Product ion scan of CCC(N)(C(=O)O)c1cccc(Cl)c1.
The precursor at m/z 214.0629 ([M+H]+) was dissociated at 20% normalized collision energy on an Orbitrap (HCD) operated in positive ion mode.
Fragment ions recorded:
43.0178   2 / 57.0334   48 C3H5O+ / 113.0151   4 C6H6Cl+ / 125.0151   32 C7H6Cl+ / 141.0100   100 C7H6ClO+ / 151.0307   14 C9H8Cl+ / 153.0099   6 C8H6ClO+ / 153.0463   10 C9H10Cl+ / 168.0574   3 C9H11ClN+ / 169.0414   65 C9H10ClO+ / 179.0257   7 C10H8ClO+ / 197.0362   9 C10H10ClO2+
